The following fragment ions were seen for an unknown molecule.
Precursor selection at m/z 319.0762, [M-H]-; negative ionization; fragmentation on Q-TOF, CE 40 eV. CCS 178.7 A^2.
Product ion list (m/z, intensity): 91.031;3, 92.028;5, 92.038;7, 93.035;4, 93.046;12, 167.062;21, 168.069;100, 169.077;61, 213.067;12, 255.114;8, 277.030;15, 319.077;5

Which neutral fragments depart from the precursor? C3H6 (propene) to 277.030
So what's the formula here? C15H16N2O4S
What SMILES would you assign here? CCCOC(=O)c1ccc(S(=O)(=O)Nc2cccnc2)cc1
